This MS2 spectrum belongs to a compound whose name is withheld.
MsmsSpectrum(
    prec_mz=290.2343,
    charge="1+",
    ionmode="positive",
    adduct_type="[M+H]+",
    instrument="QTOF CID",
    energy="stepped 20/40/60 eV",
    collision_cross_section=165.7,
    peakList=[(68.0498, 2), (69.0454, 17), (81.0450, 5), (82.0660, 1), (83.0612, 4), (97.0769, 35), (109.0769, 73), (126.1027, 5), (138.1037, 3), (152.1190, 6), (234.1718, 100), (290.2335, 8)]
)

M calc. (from [M+H]+): 290.2343 - 1.0073 = 289.2270 Da
We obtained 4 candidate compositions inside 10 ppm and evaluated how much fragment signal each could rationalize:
C16H27N5 +1.3 ppm, 100%
C13H28FN5O -2.6 ppm, 26%
C15H32ClN3 -5.0 ppm, 40%
C15H31NO4 +5.9 ppm, 40%
Of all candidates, C16H27N5 explains the product ions best (+1.3 ppm, RDBE 6).
Consistent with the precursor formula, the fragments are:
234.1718 C12H20N5+, loss of butene (C4H8)
152.1190 C8H14N3+, loss of C8H14N2
126.1027 C6H12N3+, loss of C10H16N2
109.0769 C6H9N2+, loss of C10H19N3
97.0769 C5H9N2+, loss of C11H19N3
83.0612 C4H7N2+, loss of C12H21N3
81.0450 C4H5N2+, loss of C12H23N3
69.0454 C3H5N2+, loss of C13H23N3
Portions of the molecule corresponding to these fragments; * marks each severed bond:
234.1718 *n1cc(C(C)NCc2ccnn2CC)c(C)n1
152.1190 *C(C)NCc1ccnn1CC
126.1027 *NCc1ccnn1CC
109.0769 *Cc1ccnn1CC
The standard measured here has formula C16H27N5 and structure CCn1nccc1CNC(C)c1cn(C(C)(C)C)nc1C.
